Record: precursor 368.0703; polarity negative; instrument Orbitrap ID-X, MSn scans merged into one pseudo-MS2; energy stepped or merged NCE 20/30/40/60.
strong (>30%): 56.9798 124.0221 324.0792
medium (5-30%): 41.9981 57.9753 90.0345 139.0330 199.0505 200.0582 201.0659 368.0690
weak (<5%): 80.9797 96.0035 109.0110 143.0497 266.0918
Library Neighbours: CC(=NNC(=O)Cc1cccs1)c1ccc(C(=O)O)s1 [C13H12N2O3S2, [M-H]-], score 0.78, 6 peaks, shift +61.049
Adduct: [M-H]-
Candidate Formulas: C10H19N5O6S2 (-0.3 ppm), C13H13ClF5N5 (-1.1 ppm), C18H15N3O4S (-2.0 ppm); 69 CHNOPSFCl formulas within 5 ppm
Formula: C18H15N3O4S
Diagnostic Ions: 41.9981 = cyanate
Smiles: c1cc(C(C)=NNC(=O)c2c(-c3ccccc3)noc2C)sc1C(=O)O
